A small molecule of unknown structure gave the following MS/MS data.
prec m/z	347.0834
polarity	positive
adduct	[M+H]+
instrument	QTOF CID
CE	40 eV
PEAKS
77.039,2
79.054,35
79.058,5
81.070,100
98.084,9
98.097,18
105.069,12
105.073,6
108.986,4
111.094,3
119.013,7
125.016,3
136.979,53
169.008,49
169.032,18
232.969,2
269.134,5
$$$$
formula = C14H19ClN2O4S
smiles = COC(=O)c1ccc(S(=O)(=O)NC2CCC(N)CC2)cc1Cl
